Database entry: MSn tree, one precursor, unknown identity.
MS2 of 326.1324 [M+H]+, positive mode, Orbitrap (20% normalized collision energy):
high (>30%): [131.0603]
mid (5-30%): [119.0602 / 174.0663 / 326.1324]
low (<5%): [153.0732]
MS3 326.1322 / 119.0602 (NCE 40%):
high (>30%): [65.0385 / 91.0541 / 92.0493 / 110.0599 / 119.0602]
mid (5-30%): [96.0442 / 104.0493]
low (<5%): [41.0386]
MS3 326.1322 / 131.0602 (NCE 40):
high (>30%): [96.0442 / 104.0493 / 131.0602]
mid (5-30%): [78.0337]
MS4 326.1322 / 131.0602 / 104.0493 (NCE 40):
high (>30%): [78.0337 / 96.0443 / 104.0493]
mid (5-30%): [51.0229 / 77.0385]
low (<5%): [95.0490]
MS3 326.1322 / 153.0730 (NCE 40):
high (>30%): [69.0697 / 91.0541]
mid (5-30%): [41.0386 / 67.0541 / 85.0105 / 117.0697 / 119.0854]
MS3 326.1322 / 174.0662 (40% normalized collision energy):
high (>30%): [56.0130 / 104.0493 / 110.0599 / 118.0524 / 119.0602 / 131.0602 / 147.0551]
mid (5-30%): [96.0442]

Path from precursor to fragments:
C18H20N3OS+, minus C11H13NOS gives C7H7N2+
C18H20N3OS+, minus C10H13NOS gives C8H7N2+, minus CHN gives C7H6N+
C18H20N3OS+, minus C9H7N3O gives C9H13S+
C18H20N3OS+, minus C9H12S gives C9H8N3O+
1. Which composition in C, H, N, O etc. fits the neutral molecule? C18H19N3OS
2. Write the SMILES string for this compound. O=C(NCc1cnn2ccccc12)C1(c2cccs2)CCCC1
